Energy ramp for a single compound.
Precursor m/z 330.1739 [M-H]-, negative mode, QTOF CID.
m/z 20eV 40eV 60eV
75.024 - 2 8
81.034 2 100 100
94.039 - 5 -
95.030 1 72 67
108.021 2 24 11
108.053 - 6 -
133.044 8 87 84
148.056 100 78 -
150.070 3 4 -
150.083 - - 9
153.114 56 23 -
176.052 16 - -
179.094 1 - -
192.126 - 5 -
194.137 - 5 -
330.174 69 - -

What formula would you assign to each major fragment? 176.052 C10H7FNO-; 153.114 C7H13N4-; 148.056 C9H7FN-; 133.044 C9H6F-; 108.021 C4H2N3O-; 95.030 C6H4F-. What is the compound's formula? C17H22FN5O. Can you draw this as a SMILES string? CN(C)CCn1cc(NC(=O)NC2CCc3cc(F)ccc32)cn1.
